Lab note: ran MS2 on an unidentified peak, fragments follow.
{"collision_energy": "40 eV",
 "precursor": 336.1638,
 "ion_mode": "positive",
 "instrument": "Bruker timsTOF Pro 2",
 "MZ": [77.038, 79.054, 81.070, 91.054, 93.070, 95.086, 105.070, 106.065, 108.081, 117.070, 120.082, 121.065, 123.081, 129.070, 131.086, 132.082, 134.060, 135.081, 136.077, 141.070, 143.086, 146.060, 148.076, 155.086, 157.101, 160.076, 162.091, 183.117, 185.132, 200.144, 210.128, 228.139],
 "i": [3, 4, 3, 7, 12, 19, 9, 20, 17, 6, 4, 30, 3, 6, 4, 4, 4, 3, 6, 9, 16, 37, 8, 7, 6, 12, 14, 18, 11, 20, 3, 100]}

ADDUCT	[M+H]+
FORMULA	C18H25NO3S
SMILES	COCCS(=O)Cc1cccc(NC(=O)C2CC3CCC2C3)c1
